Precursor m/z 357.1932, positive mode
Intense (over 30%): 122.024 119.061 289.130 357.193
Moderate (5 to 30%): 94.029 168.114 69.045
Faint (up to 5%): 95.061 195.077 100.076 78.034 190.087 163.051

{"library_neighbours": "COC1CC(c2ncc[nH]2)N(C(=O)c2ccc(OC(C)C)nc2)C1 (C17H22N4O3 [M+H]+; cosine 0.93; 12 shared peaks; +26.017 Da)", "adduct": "[M+H]+", "neutral_mass": "356.1848", "candidate_formulas": "C19H24N4O3 (+3.0 ppm), C16H34ClO4P (-6.7 ppm), C14H33ClN4S2 (+6.8 ppm); 50 CHNOPSFCl formulas within 10 ppm", "formula": "C19H24N4O3", "fragments": "289.130 C14H17N4O3+, 122.024 C6H4NO2+, 119.061 C7H7N2+", "groups": "amide, methoxy, pyridine, pyrrolidine, imidazole", "smiles": "COC1CC(c2ncc[nH]2)N(C(=O)c2ccc(OC3CCCC3)nc2)C1", "name": "2-(cyclopentyloxy)-5-[(4R)-2-(1H-imidazol-2-yl)-4-methoxypyrrolidine-1-carbonyl]pyridine", "instrument": "Bruker timsTOF Pro 2", "collision_energy": "20/40/60 eV combined", "ccs": "196.1"}
